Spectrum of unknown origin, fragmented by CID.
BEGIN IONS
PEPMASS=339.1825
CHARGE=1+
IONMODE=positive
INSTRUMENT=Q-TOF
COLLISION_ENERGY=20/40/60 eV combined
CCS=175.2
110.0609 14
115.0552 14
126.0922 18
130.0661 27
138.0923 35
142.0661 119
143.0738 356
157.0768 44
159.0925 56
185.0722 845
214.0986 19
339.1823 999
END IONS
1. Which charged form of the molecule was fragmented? [M+H]+
2. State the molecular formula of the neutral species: C19H22N4O2
3. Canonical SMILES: N(Cc1ccc2ncccc2c1)C(=O)NCc1c(CC)noc1CC
